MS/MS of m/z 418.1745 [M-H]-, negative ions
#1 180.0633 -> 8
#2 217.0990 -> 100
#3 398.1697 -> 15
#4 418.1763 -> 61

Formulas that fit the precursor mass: C22H24F3N3O2 (-0.7 ppm), C18H30ClN3O6 (-1.3 ppm), C18H20F3N9 (+5.7 ppm), C23H31ClNO2P (+8.8 ppm), C16H35Cl2N3O3S (+9.9 ppm); 123 CHNOPSFCl formulas within 10 ppm. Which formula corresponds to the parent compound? C22H24F3N3O2. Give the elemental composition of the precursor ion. C22H23F3N3O2-. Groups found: amide; urea; benzene ring; trifluoromethyl. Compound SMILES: CC(C)C(=O)Nc1cccc(CNC(=O)N2CCc3cccc(C(F)(F)F)c3C2)c1. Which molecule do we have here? N-{[3-(2-methylpropanamido)phenyl]methyl}-8-(trifluoromethyl)-1,2,3,4-tetrahydroisoquinoline-2-carboxamide. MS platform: Bruker timsTOF Pro 2. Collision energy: 20 eV. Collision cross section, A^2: 196.8.
